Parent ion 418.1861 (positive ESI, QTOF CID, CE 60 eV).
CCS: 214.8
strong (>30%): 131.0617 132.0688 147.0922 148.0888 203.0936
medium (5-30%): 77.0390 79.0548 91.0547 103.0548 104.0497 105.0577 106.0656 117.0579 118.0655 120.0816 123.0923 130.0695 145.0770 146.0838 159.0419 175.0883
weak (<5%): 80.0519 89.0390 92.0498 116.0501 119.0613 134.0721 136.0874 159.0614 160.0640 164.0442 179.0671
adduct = [M+H]+
formula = C21H22F3N5O
name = 1',3',5'-trimethyl-N-[(1r,3r)-3-[4-(trifluoromethyl)phenyl]cyclobutyl]-1H,1'H-[3,4'-bipyrazole]-5-carboxamide
smiles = Cc1nn(C)c(C)c1-c1cc(C(=O)NC2CC(c3ccc(C(F)(F)F)cc3)C2)[nH]n1
